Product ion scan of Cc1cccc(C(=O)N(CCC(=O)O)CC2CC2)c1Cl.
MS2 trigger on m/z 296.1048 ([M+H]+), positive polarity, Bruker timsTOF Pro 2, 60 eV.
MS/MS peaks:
153.011 28 C8H6ClO+
125.016 100 C7H6Cl+
99.000 19
89.039 29 C7H5+
